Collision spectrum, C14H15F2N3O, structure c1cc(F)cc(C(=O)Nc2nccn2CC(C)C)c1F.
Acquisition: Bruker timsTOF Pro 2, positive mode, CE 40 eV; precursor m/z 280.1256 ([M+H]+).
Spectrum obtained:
{"msms": [[85.039,5.1],[113.020,8.7,"C6H3F2+"],[141.015,95.9,"C7H3F2O+"],[188.063,3.5],[206.053,100.0,"C10H6F2N3+"],[224.064,15.7,"C10H8F2N3O+"],[242.110,4.4],[262.115,3.3,"C14H14F2N3+"]]}
Ion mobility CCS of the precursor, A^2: 158.1
